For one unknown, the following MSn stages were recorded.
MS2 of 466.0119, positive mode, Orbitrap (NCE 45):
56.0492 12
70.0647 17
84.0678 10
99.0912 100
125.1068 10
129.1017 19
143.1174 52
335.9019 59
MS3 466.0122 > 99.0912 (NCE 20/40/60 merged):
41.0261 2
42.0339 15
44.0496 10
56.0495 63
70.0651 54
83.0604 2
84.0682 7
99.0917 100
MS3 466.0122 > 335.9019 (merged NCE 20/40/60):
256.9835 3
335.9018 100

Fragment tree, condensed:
C19H22Br2N3O+ -(C14H11Br2NO)-> C5H11N2+
C19H22Br2N3O+ -(C6H14N2O)-> C13H8Br2N+
State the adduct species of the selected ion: [M+H]+
What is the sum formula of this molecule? C19H21Br2N3O
Putative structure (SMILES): OC(CN1CCNCC1)Cn1c2ccc(Br)cc2c2cc(Br)ccc21
